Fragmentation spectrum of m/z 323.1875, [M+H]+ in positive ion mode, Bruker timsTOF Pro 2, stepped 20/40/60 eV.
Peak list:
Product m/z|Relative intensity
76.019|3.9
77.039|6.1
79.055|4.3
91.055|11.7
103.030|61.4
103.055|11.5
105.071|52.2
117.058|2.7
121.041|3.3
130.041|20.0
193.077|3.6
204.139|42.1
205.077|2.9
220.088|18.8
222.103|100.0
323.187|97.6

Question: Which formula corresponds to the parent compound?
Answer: C19H22N4O
Question: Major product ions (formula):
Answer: 222.103 C14H12N3+; 105.071 C8H9+; 103.030 C6H3N2+
Question: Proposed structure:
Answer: N#Cc1ccnc(NCc2ccccc2CN2CCC(O)CC2)c1
